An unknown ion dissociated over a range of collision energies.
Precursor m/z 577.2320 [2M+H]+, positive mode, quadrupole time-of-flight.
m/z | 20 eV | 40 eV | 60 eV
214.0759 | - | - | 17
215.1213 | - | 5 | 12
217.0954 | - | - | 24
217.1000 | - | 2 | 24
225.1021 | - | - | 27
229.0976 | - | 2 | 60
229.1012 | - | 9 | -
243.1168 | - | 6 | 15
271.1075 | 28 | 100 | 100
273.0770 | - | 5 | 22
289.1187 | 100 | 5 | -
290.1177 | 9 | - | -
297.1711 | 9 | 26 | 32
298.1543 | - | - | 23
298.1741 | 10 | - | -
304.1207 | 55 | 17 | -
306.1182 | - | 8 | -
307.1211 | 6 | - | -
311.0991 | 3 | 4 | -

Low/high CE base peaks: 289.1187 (C15H17N2O4+) / 271.1075 (C15H15N2O3+).
Question: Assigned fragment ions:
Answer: 289.1187 C15H17N2O4+, 271.1075 C15H15N2O3+, 229.0976 C13H13N2O2+, 225.1021 C14H13N2O+, 217.0954 C12H13N2O2+
Question: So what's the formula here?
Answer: C15H16N2O4
Question: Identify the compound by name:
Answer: 2-{[3-(2-oxopyrrolidin-1-yl)phenyl]carbamoyl}cyclopropane-1-carboxylic acid
Question: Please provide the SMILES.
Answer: c1(N2CCCC2=O)cccc(NC(=O)C2CC2C(=O)O)c1
